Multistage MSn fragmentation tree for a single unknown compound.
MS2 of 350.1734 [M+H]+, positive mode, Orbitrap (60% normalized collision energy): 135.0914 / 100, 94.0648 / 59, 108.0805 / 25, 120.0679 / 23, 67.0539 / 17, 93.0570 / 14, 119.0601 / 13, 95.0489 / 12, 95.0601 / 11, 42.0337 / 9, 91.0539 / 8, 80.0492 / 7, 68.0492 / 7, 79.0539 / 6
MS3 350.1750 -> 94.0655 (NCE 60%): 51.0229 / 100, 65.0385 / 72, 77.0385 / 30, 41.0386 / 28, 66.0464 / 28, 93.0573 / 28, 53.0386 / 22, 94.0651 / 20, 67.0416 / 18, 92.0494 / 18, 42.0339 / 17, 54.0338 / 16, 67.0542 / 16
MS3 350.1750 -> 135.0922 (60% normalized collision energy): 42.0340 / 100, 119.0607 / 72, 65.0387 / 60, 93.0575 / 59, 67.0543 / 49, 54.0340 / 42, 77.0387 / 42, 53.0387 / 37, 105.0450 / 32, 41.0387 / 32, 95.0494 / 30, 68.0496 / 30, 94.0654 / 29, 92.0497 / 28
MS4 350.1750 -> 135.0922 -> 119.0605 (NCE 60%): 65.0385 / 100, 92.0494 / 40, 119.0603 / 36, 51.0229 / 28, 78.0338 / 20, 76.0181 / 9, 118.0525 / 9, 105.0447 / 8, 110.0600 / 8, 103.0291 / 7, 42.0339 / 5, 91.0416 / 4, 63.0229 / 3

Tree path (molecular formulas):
C17H25ClN5O+ -(C11H17ClN4O)-> C6H8N+
C17H25ClN5O+ -(C9H14ClN3O)-> C8H11N2+ -(CH4)-> C7H7N2+
formula: C17H24ClN5O
smiles: c1(C2CC2)nn(C)cc1CNC1CC(Cn2cc(Cl)cn2)CC1O
